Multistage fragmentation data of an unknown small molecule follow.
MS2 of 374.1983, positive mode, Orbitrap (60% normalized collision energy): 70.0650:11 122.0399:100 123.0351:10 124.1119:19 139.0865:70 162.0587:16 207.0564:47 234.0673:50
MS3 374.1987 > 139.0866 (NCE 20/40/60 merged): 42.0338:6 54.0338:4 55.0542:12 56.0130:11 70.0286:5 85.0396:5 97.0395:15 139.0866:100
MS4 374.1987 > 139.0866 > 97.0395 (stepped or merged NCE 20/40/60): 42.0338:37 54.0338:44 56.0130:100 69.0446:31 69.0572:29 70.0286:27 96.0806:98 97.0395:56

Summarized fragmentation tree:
C19H25FN5O2+ -(C12H14FN3O)-> C7H11N2O+ -(C3H6)-> C4H5N2O+
{"adduct": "[M+H]+", "formula": "C19H24FN5O2", "smiles": "NC(=O)C1CC(C(=O)N2CCC(N3CCCC3)C2)=NN1c1ccc(F)cc1"}
